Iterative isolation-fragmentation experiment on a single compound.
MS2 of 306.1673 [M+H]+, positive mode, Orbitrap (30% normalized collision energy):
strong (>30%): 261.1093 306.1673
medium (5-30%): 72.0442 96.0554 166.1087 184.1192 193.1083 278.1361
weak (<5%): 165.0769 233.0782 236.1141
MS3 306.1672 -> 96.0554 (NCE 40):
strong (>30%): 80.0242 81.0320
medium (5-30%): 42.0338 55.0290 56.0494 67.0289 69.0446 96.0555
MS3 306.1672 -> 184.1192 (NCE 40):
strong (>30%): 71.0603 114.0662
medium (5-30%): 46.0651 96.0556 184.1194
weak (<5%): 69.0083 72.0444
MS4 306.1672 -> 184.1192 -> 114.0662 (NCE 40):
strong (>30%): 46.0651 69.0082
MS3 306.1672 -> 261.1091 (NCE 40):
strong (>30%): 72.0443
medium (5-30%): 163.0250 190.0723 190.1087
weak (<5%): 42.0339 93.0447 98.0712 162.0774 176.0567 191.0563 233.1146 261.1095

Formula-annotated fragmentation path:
C13H20N7O2+ -(C6H6N2O)-> C7H14N5O+
C13H20N7O2+ -(C2H7N)-> C11H13N6O2+
- Candidate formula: C13H19N7O2
- Structure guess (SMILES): CCOc1ccc(Oc2nc(N(C)C)nc(N(C)C)n2)nn1
- Compound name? N-{4-(dimethylamino)-6-[(6-ethoxy-3-pyridazinyl)oxy]-1,3,5-triazin-2-yl}-N,N-dimethylamine
